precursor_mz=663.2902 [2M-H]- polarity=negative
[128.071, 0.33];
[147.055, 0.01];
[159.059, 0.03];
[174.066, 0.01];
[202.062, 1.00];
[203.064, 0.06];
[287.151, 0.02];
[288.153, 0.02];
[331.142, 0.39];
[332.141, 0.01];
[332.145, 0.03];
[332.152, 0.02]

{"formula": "C16H20N4O4", "fragments": "202.062 C10H8N3O2-; 128.071 C6H10NO2-", "smiles": "Cc1nc2cc(=O)[nH]n2c(C)c1CC(=O)N(CC(=O)O)C1CCC1", "instrument": "Bruker timsTOF Pro 2", "collision_energy": "40 eV", "ccs": "255.7"}
